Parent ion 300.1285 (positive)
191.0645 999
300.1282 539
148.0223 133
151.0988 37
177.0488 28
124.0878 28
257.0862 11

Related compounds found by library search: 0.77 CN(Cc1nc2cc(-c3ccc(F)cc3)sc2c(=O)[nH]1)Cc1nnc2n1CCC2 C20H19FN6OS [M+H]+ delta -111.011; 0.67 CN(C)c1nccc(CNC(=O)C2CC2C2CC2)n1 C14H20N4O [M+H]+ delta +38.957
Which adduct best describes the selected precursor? [M+H]+
Neutral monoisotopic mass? 299.1205
Formulas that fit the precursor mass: C12H24ClFNO2P (-1.7 ppm), C15H17N5S (+2.5 ppm), C11H25NO4S2 (-4.3 ppm), C17H15F2N3 (-7.3 ppm); 30 CHNOPSFCl formulas within 10 ppm
Provide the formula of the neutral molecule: C15H17N5S
Precursor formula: C15H18N5S+
Major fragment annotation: 191.0645 C10H11N2S+, 151.0988 C7H11N4+, 148.0223 C8H6NS+
What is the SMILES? CN(Cc1nc2ccccc2s1)Cc1nnc2n1CCC2
Which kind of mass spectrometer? Bruker timsTOF Pro 2
Energy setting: 20 eV
CCS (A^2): 168.9
